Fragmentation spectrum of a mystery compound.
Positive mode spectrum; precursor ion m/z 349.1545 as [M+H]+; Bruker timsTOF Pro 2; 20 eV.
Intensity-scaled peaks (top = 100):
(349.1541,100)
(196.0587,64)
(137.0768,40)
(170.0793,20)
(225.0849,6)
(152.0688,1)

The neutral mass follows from [M+H]+ as 349.1545 - 1.0073 = 348.1472 Da.
Mass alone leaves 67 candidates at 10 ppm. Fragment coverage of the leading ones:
C13H21F5N2O3 0.0 ppm, 100%
C11H18F2N8O3 +0.7 ppm, 100%
C16H20F4N2O2 +3.3 ppm, 100%
Spectrum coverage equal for C16H20F4N2O2 and C13H21F5N2O3. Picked C16H20F4N2O2, +3.3 ppm, RDBE 6.
How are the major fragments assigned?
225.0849 C8H12F3N2O2+, loss of C8H9F
196.0587 C7H9F3NO2+, loss of C9H12FN
170.0793 C6H11F3NO+, loss of C10H10FNO
137.0768 C6H11F2O+, loss of C10H10F2N2O
Everything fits N-[(4-fluoro-3,5-dimethylphenyl)methyl]-4-hydroxy-4-(trifluoromethyl)piperidine-1-carboxamide, C16H20F4N2O2, SMILES Cc1cc(CNC(=O)N2CCC(O)(C(F)(F)F)CC2)cc(C)c1F.
